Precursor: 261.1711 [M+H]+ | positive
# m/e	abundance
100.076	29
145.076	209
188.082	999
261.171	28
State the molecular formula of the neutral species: C14H20N4O. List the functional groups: urea, pyridine, imidazole. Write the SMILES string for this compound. CCN(CC)C(=O)NCc1cn2cccc(C)c2n1. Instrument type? Bruker timsTOF Pro 2. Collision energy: 20 eV. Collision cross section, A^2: 160.7.
